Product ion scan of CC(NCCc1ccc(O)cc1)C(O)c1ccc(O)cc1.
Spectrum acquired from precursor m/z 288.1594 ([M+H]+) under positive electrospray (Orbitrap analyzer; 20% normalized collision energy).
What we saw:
```
121.065,49 C8H9O+
150.091,44 C9H12NO+
213.091,4
225.091,2
231.101,7
270.148,100 C17H20NO2+
288.159,13 C17H22NO3+
```
